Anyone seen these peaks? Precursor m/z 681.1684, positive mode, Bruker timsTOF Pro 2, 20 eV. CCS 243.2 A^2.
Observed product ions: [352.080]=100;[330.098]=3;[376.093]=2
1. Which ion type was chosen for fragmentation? [2M+Na]+
2. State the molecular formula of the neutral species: C17H15NO6
3. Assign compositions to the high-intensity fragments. 352.080 C17H15NNaO6+
4. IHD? 11
